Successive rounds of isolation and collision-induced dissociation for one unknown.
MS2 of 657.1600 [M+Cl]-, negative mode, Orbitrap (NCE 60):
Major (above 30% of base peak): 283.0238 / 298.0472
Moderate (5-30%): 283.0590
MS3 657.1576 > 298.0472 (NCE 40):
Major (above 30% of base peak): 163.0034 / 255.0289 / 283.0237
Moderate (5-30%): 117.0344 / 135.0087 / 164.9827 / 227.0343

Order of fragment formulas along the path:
C29H34ClO15- -(C13H24ClO9)-> C16H10O6-
FORMULA: C29H34O15
NP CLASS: Shikimates and Phenylpropanoids > Flavonoids > Flavones
SMILES: COc1ccc(-c2cc(=O)c3c(O)c(OC)c(OC4OC(COC5OC(C)C(O)C(O)C5O)C(O)C(O)C4O)cc3o2)cc1
NAME: Pectolinarin
